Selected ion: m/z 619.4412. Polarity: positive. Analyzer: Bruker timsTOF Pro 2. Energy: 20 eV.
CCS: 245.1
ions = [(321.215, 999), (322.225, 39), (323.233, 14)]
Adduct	[2M+Na]+
Formula	C16H30N2O3
